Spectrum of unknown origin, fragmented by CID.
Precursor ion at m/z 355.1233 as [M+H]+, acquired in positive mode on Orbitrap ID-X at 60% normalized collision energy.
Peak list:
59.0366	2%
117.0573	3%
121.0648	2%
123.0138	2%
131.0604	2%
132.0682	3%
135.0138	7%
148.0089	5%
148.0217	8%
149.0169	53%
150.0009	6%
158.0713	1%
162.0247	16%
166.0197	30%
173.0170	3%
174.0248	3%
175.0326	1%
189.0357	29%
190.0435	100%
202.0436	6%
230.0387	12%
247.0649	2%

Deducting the [M+H]+ adduct from the precursor gives 355.1233 - 1.0073 = 354.1160 Da.
Considering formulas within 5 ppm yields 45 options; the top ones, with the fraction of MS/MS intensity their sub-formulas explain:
C15H19FN4O3S -0.5 ppm, 100%
C12H17F3N4O5 +2.6 ppm, 86%
C18H18N4O2S +2.8 ppm, 100%
Rather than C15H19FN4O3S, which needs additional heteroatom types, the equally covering C18H18N4O2S is selected (+2.8 ppm, RDBE 12).
With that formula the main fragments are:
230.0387 C11H8N3OS+, loss of C7H11NO
202.0436 C10H8N3S+, loss of C8H11NO2
190.0435 C9H8N3S+, loss of C9H11NO2
Which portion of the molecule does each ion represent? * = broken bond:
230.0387 *Cc1nnc(SCC(*)=O)n1-c1ccccc1
202.0436 *CSc1nnc(C*)n1-c1ccccc1
Result: A2ti-2 | C18H18N4O2S | Cc1ccccc1OCc1nnc(SCC(N)=O)n1-c1ccccc1
